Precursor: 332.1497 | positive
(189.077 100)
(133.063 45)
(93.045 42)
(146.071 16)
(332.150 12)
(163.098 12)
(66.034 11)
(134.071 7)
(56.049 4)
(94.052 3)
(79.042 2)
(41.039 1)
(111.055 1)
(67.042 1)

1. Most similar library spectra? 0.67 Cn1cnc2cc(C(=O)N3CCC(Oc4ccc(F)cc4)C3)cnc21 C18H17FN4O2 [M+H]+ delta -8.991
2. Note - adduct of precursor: [M+H]+
3. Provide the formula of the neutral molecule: C19H17N5O
4. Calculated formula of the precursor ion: C19H18N5O+
5. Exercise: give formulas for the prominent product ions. 189.077 C9H9N4O+, 163.098 C8H11N4+, 146.071 C8H8N3+, 134.071 C7H8N3+, 133.063 C7H7N3+, 56.049 C3H6N+
6. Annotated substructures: urea, benzene ring, pyridine
7. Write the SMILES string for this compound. O=C(NCCc1nnc2ccccn12)Nc1cccc2ccccc12
8. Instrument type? Orbitrap ID-X, MSn scans merged into one pseudo-MS2
9. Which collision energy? NCE 15/20/40/60 merged
